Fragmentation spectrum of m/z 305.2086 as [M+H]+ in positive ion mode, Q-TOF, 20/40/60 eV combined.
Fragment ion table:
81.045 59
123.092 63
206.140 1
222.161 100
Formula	C15H24N6O
Smiles	C1C(OC)CC(c2nncn2C)N1Cc1ccnn1C(C)C
Name	3-[(2S,4R)-4-methoxy-1-{[1-(propan-2-yl)-1H-pyrazol-5-yl]methyl}pyrrolidin-2-yl]-4-methyl-4H-1,2,4-triazole
